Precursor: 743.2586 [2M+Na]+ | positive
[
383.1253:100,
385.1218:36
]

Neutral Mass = 360.1353
Formula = C18H21ClN4O2
Instrument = Bruker timsTOF Pro 2
Collision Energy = 20 eV
Ccs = 260.4
